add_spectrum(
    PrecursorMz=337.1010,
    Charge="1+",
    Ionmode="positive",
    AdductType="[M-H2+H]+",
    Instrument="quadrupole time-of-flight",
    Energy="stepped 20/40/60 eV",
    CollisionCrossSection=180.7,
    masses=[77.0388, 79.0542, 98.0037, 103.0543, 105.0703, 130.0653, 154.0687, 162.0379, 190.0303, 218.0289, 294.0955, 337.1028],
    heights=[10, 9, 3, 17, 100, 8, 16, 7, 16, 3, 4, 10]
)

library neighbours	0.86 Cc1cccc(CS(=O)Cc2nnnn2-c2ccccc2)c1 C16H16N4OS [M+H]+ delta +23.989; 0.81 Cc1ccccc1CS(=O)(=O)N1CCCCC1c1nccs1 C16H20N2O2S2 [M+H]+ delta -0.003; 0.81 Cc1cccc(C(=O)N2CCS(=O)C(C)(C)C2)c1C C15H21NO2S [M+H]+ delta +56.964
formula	C19H18N2O2S
fragments	130.0653 C9H8N+; 105.0703 C8H9+; 103.0543 C8H7+; 79.0542 C6H7+; 77.0388 C6H5+
smiles	Cc1ccccc1CNC(=O)Cn1cc(-c2ccccc2)sc1=O
